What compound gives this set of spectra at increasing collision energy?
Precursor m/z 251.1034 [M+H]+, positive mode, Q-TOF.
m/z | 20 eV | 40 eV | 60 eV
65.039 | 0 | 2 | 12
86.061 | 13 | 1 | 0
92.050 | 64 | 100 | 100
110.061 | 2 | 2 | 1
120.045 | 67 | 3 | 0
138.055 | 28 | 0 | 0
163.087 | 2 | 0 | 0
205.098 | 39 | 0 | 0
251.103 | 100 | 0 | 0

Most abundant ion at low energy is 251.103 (C12H15N2O4+); at high energy it is 92.050 (C6H6N+).
{"formula": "C12H14N2O4", "name": "4-(3-methylpyridine-2-carbonyl)morpholine-2-carboxylic acid", "smiles": "C(=O)(c1ncccc1C)N1CCOC(C(=O)O)C1"}
